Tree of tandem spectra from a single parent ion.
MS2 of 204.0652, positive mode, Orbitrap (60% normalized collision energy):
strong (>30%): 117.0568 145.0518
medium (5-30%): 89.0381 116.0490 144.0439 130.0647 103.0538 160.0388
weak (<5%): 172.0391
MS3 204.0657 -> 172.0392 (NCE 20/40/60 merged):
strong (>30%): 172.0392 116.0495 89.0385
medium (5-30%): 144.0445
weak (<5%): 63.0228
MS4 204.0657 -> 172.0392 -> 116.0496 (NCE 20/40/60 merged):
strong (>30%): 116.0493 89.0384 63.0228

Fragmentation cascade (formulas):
C11H10NO3+ -(CH4O)-> C10H6NO2+ -(C2O2)-> C8H6N+
ADDUCT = [M+H]+
FORMULA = C11H9NO3
CLASS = Isoquinolines and derivatives
SMILES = Cn1cc(C(=O)O)c2ccccc2c1=O
